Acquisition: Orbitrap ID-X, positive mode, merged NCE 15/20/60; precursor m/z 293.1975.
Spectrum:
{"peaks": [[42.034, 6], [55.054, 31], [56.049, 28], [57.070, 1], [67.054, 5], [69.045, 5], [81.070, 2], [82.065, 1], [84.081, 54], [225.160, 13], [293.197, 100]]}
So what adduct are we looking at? [M+H]+
Formula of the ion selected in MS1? C15H25N4O2+
Assign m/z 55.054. C4H7+
What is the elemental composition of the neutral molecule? C15H24N4O2
What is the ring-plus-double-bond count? 6
Contained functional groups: alcohol, urea, piperidine, imidazole
Can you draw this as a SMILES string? C1CC(n2ccnc2)CCN1C(=O)NC1CCC(O)CC1
What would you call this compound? 4-(1H-imidazol-1-yl)-N-[(1r,4r)-4-hydroxycyclohexyl]piperidine-1-carboxamide
